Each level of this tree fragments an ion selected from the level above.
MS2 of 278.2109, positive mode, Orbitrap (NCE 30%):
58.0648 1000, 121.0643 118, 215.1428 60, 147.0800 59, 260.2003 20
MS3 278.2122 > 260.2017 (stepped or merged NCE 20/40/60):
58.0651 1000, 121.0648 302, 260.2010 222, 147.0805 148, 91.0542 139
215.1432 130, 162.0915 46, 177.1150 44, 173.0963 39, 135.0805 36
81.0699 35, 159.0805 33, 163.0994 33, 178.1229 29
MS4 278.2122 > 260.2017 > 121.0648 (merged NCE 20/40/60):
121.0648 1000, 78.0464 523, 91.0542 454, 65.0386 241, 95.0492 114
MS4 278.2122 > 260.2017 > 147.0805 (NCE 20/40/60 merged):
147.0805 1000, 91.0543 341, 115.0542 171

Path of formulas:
C17H28NO2+ -(H2O)-> C17H26NO+ -(C9H17N)-> C8H9O+
C17H28NO2+ -(H2O)-> C17H26NO+ -(C7H15N)-> C10H11O+
adduct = [M+H]+
formula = C17H27NO2
class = Anisoles
smiles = COc1ccc(C(CN(C)C)C2(O)CCCCC2)cc1
name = venlafaxine
